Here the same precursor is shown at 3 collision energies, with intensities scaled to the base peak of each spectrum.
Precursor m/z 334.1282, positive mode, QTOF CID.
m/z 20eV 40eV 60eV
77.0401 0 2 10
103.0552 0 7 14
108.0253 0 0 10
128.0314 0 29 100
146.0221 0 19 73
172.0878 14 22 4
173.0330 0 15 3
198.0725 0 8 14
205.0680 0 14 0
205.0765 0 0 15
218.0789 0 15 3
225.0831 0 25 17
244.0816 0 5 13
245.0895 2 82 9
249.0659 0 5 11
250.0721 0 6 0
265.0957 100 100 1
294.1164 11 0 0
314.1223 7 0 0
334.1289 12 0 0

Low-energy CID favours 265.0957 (C14H12F3N2+), whereas high-energy CID favours 128.0314 (C6H4F2N+).
Identify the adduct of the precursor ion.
[M+H]+
Which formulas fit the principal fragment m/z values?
294.1164 C16H13FN5+; 265.0957 C14H12F3N2+; 249.0659 C13H8F3N2+; 245.0895 C14H11F2N2+; 225.0831 C14H10FN2+; 218.0789 C13H10F2N+; 173.0330 C7H4F3N2+; 172.0878 C10H10N3+
Empirical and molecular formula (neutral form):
C16H14F3N5
Putative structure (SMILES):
FC(F)(F)c1cccnc1NCc1cccc(Cn2cncn2)c1
